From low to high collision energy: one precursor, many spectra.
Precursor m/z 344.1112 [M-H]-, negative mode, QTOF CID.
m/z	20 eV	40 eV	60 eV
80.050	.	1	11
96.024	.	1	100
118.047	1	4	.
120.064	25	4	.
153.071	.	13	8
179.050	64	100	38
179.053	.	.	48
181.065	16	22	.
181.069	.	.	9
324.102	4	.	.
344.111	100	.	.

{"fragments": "181.065 C13H9O-, 179.050 C13H7O-, 153.071 C12H9-, 120.064 C5H8F2N-, 80.050 C5H6N-", "formula": "C19H17F2NO3", "smiles": "O=C(O)c1ccccc1-c1ccccc1C(=O)N1CCCC(F)(F)C1", "name": "2'-(3,3-difluoropiperidine-1-carbonyl)-[1,1'-biphenyl]-2-carboxylic acid"}
